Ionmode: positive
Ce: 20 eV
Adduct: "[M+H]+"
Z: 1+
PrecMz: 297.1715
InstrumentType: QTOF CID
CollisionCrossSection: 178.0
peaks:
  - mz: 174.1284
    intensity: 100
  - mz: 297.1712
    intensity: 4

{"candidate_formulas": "C17H20N4O (+1.7 ppm), C12H20F4N4 (+6.1 ppm), C16H24O5 (+6.2 ppm); 20 CHNOPSFCl formulas within 10 ppm", "formula": "C17H20N4O", "smiles": "CC(NC(=O)c1cnccn1)c1cccc(N2CCCC2)c1"}
